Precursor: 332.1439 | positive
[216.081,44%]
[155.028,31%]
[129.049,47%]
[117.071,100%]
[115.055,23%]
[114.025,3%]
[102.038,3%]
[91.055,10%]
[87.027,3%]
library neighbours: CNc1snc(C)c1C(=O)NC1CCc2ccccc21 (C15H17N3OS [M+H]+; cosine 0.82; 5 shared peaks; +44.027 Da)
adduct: [M+H]+
candidate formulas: C25H17N (+1.6 ppm), C17H21N3O2S (+3.6 ppm), C11H21ClF3N5O (-6.2 ppm), C12H26ClNO7 (-9.5 ppm); 52 CHNOPSFCl formulas within 10 ppm
formula: C17H21N3O2S
smiles: CCc1cnc(NC(=O)N(CCO)C2CCc3ccccc32)s1
name: 1-(2,3-dihydro-1H-inden-1-yl)-3-(5-ethyl-1,3-thiazol-2-yl)-1-(2-hydroxyethyl)urea
instrument: Bruker timsTOF Pro 2
collision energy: stepped 20/40/60 eV
ccs: 179.4
